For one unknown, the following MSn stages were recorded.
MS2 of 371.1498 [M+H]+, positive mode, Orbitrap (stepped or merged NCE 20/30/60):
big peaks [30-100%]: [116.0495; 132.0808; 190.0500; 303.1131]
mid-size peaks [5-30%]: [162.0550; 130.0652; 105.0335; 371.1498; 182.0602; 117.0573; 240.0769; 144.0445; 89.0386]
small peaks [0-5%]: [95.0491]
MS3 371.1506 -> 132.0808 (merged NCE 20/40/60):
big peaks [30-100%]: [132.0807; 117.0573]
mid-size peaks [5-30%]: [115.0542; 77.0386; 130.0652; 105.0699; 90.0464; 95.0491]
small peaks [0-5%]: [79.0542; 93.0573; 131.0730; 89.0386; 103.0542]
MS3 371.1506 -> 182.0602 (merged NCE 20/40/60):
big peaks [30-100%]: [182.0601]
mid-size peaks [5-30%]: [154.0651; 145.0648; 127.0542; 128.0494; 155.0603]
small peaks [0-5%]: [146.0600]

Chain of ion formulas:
C22H19N4O2+ -(C13H9N3O2)-> C9H10N+
FORMULA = C22H18N4O2
SMILES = c1ccccc1-c1nc(C(=O)N2CC(n3cccn3)Cc3ccccc32)co1
